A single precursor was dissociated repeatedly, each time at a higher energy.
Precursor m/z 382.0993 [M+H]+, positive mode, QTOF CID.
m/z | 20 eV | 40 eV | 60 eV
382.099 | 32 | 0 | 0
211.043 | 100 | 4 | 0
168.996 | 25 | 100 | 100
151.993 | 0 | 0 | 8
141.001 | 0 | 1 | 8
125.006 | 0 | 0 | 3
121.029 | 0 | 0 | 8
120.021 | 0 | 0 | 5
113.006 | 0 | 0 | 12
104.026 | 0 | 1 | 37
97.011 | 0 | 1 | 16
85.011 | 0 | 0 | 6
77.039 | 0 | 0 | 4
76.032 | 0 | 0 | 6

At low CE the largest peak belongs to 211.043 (C10H11O3S+); by high CE, 168.996 (C7H5O3S+) is largest.
FORMULA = C17H20ClN3O3S
SMILES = CCCS(=O)(=O)c1ccccc1C(=O)N1CCC(n2cc(Cl)cn2)C1
